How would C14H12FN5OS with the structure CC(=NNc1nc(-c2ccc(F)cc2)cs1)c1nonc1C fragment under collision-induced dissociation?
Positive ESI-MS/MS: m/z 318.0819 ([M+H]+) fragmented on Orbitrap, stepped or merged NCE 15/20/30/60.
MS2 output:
{(85.0395 8) / (122.0399 8) / (126.0660 16) / (139.0011 4) / (149.0508 4) / (152.0089 100) / (166.0121 13) / (193.0228 50) / (194.0307 34) / (234.0496 2) / (261.0602 16) / (277.0551 3) / (318.0814 68)}
